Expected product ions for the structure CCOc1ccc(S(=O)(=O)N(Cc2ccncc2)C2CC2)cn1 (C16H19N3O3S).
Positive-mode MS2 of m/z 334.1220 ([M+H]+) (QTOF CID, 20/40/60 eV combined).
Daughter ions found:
{"peak_list": [[65.039, 2], [79.042, 20, "C5H5N+"], [80.050, 11, "C5H6N+"], [92.050, 15, "C6H6N+"], [93.058, 20, "C6H7N+"], [104.049, 5, "C7H6N+"], [106.066, 44, "C7H8N+"], [119.061, 100, "C7H7N2+"], [120.081, 20], [132.069, 3, "C8H8N2+"], [133.077, 33, "C8H9N2+"], [145.076, 2, "C9H9N2+"], [147.092, 63, "C9H11N2+"], [334.123, 99, "C16H20N3O3S+"]]}
